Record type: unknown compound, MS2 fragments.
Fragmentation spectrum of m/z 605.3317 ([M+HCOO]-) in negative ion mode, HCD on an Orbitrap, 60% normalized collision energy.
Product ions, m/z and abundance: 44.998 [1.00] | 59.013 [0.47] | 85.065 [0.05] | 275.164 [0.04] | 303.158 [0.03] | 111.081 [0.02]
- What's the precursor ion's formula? C33H49O10-
- Which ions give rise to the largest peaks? 85.065 C5H9O-; 59.013 C2H3O2-; 44.998 CHO2-
- Peaks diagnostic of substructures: 59.013 = acetate or sugar cross-ring ion
- what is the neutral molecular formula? C32H48O8
- Structure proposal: CC(=O)OC(C)(C)C=CC(=O)C(C)(O)C1C(O)CC2(C)C3CC=C4C(CC(O)C(O)C4(C)C)C3(C)C(=O)CC12C
- Name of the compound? CUCURBITACIN Q1
